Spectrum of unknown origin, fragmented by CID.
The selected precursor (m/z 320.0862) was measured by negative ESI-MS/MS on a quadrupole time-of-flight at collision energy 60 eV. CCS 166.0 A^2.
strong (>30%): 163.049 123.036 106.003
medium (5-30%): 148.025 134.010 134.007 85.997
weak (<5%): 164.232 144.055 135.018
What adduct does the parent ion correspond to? [M-H]-. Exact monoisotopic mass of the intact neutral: 321.0936. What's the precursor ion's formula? C12H13F3N3O4-. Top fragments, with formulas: 163.049 C6H6F3N2-, 134.010 C4HF3N2-, 123.036 C6H4FN2-. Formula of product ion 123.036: C6H4FN2-. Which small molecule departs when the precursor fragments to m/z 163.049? C6H7NO4. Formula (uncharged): C12H14F3N3O4. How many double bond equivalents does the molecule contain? 6. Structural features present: carboxylic acid; amide; morpholine; pyrazole; trifluoromethyl. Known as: 4-[1-ethyl-5-(trifluoromethyl)-1H-pyrazole-4-carbonyl]morpholine-2-carboxylic acid. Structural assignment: CCn1ncc(C(=O)N2CCOC(C(=O)O)C2)c1C(F)(F)F.
